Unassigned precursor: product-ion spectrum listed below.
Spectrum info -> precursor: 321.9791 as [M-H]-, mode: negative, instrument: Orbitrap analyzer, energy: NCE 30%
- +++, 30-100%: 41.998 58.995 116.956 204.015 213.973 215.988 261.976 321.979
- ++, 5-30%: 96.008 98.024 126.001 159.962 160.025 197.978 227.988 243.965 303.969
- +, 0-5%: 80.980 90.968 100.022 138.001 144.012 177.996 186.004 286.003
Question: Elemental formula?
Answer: C11H14ClNO2S3
Question: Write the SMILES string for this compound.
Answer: C1CSCC(O)(CNC(=O)c2ccc(Cl)s2)CS1
